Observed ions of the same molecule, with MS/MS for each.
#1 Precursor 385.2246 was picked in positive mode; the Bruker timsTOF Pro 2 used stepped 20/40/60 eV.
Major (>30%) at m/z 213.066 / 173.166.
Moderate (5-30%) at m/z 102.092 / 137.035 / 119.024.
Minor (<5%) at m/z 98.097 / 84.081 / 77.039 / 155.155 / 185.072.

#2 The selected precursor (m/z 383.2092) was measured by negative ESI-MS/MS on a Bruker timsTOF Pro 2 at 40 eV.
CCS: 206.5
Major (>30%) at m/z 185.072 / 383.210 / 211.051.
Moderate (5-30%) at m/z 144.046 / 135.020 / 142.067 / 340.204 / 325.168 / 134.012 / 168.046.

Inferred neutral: 384.2173 from 385.2246 as [M+H]+; 384.2165 from 383.2092 as [M-H]-
FORMULA: C21H28N4O3
FRAGMENTS: from the [M+H]+ precursor, 213.066 C12H9N2O2+; 173.166 C9H21N2O+; 137.035 C6H5N2O2+; 119.024 C6H3N2O+; 102.092 C5H12NO+
SMILES: CCC1CN(C(=O)Nc2ccnc(Oc3ccccc3)c2)CCN1CC(C)O
